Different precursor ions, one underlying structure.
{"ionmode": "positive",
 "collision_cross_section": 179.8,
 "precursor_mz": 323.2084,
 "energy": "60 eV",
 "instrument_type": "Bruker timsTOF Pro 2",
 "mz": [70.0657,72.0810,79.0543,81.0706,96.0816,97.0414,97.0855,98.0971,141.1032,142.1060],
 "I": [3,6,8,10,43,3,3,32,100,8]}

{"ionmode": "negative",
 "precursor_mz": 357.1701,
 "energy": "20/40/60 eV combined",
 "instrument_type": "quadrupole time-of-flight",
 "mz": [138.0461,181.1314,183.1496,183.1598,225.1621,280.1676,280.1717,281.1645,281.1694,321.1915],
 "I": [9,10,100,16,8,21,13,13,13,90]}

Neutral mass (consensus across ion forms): 322.2011 from 323.2084 as [M+H]+; 322.2007 from 357.1701 as [M+Cl]-
{"formula": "C16H26N4O3", "fragments": "from the [M+H]+ precursor, 141.1032 C7H13N2O+; 98.0971 C6H12N+; 96.0816 C6H10N+; 81.0706 C6H9+; 79.0543 C6H7+", "smiles": "Cc1noc(C)c1NC(=O)N1CCCC(CNC(=O)C(C)C)C1"}
